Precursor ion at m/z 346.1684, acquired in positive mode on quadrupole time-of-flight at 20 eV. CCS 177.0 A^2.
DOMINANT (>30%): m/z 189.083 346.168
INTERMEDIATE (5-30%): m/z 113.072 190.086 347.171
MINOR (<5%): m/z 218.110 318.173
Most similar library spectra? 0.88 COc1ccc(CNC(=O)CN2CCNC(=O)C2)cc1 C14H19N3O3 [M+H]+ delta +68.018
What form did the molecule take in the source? [M+H]+
Elemental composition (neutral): C17H20FN5O2
Detected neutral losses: CO (carbon monoxide) to 318.173
Name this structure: N-[(4-fluorophenyl)(1-methyl-1H-imidazol-2-yl)methyl]-2-(3-oxopiperazin-1-yl)acetamide
Enter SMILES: Cn1ccnc1C(NC(=O)CN1CCNC(=O)C1)c1ccc(F)cc1
